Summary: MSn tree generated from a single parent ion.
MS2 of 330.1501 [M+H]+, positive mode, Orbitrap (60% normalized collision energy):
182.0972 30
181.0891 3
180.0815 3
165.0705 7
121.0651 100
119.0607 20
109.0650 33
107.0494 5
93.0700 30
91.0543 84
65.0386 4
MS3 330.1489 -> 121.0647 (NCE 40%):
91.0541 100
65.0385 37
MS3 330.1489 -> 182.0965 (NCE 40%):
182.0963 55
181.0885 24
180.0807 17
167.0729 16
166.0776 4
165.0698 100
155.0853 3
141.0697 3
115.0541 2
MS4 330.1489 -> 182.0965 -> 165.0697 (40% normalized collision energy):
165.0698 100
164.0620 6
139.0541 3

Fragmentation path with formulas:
C22H20NO2+ -(C14H11NO)-> C8H9O+
C22H20NO2+ -(C9H8O2)-> C13H12N+ -(H3N)-> C13H9+
Question: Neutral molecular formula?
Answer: C22H19NO2
Question: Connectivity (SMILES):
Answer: COc1ccccc1CC(=O)Nc1ccc2c(c1)Cc1ccccc1-2
Question: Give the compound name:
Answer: N-(9H-fluoren-2-yl)-2-(2-methoxyphenyl)acetamide
